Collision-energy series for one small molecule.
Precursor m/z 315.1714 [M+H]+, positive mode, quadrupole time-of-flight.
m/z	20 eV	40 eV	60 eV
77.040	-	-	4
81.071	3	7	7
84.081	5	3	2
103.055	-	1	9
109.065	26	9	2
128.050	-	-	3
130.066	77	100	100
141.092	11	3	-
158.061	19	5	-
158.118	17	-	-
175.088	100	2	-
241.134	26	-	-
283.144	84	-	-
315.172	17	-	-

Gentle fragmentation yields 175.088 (C10H11N2O+) as the main ion, while stronger fragmentation makes 130.066 (C9H8N+) the main ion.
Assign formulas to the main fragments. 283.144 C17H19N2O2+, 241.134 C15H17N2O+, 175.088 C10H11N2O+, 158.118 C8H16NO2+, 158.061 C10H8NO+, 141.092 C8H13O2+, 130.066 C9H8N+, 109.065 C7H9O+. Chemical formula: C18H22N2O3. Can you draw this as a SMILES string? COC(=O)CC1(NC(=O)Cc2c[nH]c3ccccc23)CCCC1. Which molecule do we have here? methyl 2-{1-[2-(1H-indol-3-yl)acetamido]cyclopentyl}acetate.
